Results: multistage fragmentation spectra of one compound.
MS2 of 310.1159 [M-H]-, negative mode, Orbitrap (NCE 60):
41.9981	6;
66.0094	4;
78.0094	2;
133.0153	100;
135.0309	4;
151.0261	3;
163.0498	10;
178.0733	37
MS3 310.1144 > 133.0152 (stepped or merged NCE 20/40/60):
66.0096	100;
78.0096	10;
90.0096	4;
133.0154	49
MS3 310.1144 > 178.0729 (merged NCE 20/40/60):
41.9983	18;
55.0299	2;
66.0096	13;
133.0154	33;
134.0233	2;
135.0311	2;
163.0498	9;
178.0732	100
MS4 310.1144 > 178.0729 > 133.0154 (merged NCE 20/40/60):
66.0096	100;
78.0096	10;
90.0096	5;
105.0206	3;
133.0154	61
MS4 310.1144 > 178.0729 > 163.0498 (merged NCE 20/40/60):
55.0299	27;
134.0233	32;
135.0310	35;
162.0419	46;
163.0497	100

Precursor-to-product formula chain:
C12H16N5O5- -(C7H15NO4)-> C5HN4O-
C12H16N5O5- -(C5H8O4)-> C7H8N5O- -(C2H7N)-> C5HN4O-
C12H16N5O5- -(C5H8O4)-> C7H8N5O- -(CH3)-> C6H5N5O-
- MolecularFormula: C12H17N5O5
- Chemical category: Nucleosides, nucleotides, and analogues > Purine nucleosides
- Structure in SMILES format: CN(C)c1nc(=O)c2ncn(C3OC(CO)C(O)C3O)c2[nH]1
- Can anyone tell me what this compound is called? N,N-Dimethylguanosine
- Taxa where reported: Lactobacillus acidophilus
